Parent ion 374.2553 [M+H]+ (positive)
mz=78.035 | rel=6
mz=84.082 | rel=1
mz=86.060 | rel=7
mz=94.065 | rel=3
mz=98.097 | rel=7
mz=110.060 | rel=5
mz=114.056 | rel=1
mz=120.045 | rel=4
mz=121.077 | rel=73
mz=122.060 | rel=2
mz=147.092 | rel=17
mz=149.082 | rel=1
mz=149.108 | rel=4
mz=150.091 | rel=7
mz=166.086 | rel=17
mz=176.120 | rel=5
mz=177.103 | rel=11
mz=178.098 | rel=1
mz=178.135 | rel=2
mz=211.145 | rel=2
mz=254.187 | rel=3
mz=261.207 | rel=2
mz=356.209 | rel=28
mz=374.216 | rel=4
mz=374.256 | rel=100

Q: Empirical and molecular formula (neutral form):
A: C20H31N5O2
Q: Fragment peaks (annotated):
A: 177.103 C10H13N2O+, 166.086 C9H12NO2+, 147.092 C9H11N2+, 121.077 C7H9N2+, 86.060 C4H8NO+
Q: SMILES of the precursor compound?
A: C1(C(=O)N2CCCC(CN3CCN(c4ccccn4)CC3)C2)CNCCO1
Q: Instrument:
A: Bruker timsTOF Pro 2
Q: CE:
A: 20/40/60 eV combined
Q: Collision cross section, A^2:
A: 192.9
